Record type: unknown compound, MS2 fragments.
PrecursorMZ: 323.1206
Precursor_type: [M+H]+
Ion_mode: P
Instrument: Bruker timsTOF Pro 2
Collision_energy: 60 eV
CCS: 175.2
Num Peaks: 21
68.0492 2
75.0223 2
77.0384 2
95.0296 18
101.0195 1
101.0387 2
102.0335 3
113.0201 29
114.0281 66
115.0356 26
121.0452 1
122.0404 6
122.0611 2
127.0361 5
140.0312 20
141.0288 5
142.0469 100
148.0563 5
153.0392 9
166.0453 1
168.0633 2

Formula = C16H16F2N2O3
Smiles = N(C(=O)C1CC(=O)N(c2ccc(F)c(F)c2)C1)C(C#C)COC
